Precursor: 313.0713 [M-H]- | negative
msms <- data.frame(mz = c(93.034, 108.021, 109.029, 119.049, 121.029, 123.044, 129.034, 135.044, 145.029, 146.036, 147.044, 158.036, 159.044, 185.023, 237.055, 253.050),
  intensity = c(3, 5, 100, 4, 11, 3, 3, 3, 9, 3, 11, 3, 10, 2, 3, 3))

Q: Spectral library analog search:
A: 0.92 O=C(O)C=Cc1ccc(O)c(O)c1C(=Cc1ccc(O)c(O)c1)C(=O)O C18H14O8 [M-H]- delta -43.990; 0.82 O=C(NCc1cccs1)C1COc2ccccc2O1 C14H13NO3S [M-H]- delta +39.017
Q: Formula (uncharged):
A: C17H14O6
Q: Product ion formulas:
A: 159.044 C10H7O2-; 147.044 C9H7O2-; 109.029 C6H5O2-
Q: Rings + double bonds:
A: 11
Q: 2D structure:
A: O=C(O)C=Cc1ccc(O)c(O)c1C=Cc1ccc(O)c(O)c1
Q: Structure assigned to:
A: salvianolic acid F
Q: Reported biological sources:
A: Salvia miltiorrhiza
Q: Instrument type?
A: Orbitrap ID-X
Q: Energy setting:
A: NCE 60%
